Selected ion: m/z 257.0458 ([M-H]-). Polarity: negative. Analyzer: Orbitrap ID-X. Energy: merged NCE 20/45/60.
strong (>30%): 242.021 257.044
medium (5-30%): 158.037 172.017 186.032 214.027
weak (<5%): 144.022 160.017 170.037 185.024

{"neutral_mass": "258.0528", "candidate_formulas": "C14H10O5 (+1.0 ppm), C8H3FN10 (+1.8 ppm), C9H13F3O3S (-2.6 ppm); 16 CHNOPSFCl formulas within 5 ppm", "formula": "C14H10O5", "fragments": "242.021 C13H6O5-; 214.027 C12H6O4-", "class": "Benzopyrans / 1-benzopyrans", "smiles": "COc1cc(O)cc2oc3cc(O)ccc3c(=O)c12"}
